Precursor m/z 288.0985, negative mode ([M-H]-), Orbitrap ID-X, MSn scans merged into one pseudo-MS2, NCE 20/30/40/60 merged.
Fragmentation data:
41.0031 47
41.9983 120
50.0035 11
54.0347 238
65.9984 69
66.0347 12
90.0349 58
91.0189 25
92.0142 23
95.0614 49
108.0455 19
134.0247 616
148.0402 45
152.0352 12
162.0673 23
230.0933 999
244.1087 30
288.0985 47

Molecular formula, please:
C14H15N3O4
Assigned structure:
Cc1cc(C(=O)Nc2cccc(OCC(=O)O)c2)n(C)n1
Title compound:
2-[3-(1,3-dimethyl-1H-pyrazole-5-amido)phenoxy]acetic acid
